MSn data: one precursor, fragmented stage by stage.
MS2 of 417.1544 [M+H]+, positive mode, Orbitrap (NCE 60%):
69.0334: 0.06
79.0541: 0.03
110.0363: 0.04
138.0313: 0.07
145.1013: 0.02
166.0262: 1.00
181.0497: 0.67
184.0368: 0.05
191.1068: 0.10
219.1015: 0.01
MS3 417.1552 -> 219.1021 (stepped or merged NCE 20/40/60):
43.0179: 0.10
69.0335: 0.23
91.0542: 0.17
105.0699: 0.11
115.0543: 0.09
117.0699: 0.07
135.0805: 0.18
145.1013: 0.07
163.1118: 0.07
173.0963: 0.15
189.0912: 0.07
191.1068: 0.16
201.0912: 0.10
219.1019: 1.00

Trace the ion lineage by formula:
C22H25O8+ -(C9H10O5)-> C13H15O3+
{"formula": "C22H24O8", "smiles": "CC=CC1=CC2=C(CO1)C(=O)C(C)(O)C(OC(=O)c1c(O)cc(OC)c(O)c1C)C2"}
